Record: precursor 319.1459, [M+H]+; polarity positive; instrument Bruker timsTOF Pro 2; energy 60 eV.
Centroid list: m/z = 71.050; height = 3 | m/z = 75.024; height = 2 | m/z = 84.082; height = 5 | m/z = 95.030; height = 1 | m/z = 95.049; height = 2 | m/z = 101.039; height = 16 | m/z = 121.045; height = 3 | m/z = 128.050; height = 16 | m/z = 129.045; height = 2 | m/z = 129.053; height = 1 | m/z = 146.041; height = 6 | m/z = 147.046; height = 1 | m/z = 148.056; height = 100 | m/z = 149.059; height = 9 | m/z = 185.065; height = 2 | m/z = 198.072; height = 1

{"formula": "C17H19FN2O3", "smiles": "COC(=O)C(C)(NC(=O)Cc1c[nH]c2cc(F)ccc12)C1CC1"}
